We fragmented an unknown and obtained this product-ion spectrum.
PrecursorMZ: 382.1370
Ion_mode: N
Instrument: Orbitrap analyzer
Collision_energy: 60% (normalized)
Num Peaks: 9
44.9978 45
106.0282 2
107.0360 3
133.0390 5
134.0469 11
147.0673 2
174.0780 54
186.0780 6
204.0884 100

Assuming [M+HCOO]-, subtracting the adduct gives 382.1370 - 44.9982 = 337.1388 Da for the neutral.
Q: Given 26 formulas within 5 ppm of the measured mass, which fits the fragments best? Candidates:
C14H19N5O5 +0.5 ppm, 100%
C15H23N5S2 -2.0 ppm, 100%
C15H15N9O -3.4 ppm, 100%
Explained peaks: C14H19N5O5 ties C15H23N5S2. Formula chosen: C14H19N5O5 (+0.5 ppm, RDBE 8).
Annotated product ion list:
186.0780 C9H8N5-, loss of C6H12O7
174.0780 C8H8N5-, loss of C7H12O7
134.0469 C5H4N5-, loss of C10H16O7; deprotonated adenine
133.0390 C5H3N5-, loss of C10H17O7
Q: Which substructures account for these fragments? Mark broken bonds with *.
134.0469 *Nc1ncnc2c1ncn2*
133.0390 *Nc1ncnc2c1ncn2*
What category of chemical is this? Purine nucleosides
Assigned: Tecadenoson / C14H19N5O5 / c1nc2c(NC3CCOC3)ncnc2n1C1OC(CO)C(O)C1O
